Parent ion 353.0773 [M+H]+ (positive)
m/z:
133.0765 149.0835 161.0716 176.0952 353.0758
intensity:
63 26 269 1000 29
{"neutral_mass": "352.0693", "candidate_formulas": "C16H14F2N2O3S (+2.0 ppm), C21H17ClOS (+3.3 ppm), C13H18FO8P (-6.6 ppm); 134 CHNOPSFCl formulas within 10 ppm", "formula": "C16H14F2N2O3S", "rdbe": "10", "smiles": "CN1C(=O)CCc2cc(NS(=O)(=O)c3cc(F)cc(F)c3)ccc21", "instrument": "Bruker timsTOF Pro 2", "collision_energy": "40 eV", "ccs": "182.8"}
